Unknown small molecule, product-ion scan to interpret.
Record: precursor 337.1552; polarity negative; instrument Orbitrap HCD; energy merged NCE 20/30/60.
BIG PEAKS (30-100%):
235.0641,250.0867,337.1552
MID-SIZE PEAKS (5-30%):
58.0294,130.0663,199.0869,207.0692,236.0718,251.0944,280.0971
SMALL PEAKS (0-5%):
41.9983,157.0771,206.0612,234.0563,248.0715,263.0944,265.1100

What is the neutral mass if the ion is [M-H]-? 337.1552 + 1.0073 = 338.1625 Da.
How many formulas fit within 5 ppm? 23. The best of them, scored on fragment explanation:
C12H26N4O5S +0.3 ppm, 96%
C14H23N6O2P +1.4 ppm, 96%
C20H22N2O3 -1.7 ppm, 100%
C13H19FN8O2 +2.9 ppm, 100%
Tied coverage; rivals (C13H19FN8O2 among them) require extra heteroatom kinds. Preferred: C20H22N2O3, -1.7 ppm, RDBE 11.
Major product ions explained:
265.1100 C17H15NO2-, loss of C3H6NO
251.0944 C16H13NO2-, loss of C4H8NO
250.0867 C16H12NO2-, loss of C4H9NO
199.0869 C12H11N2O-, loss of C8H10O2
157.0771 C10H9N2-, loss of C10H12O3
130.0663 C9H8N-, loss of C11H13NO3
58.0294 C2H4NO-, loss of C18H17NO2
Assign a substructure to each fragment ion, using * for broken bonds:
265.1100 *C(c1cccc(OC)c1OC)c1c[nH]c2ccccc12
199.0869 *C(CNC(C)=O)c1c[nH]c2ccccc12
157.0771 *NCC(*)c1c[nH]c2ccccc12
130.0663 *C(*)c1c[nH]c2ccccc12
The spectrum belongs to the C20H22N2O3 compound O=C(C)NCC(c1cccc(OC)c1OC)c1c[nH]c2ccccc12.
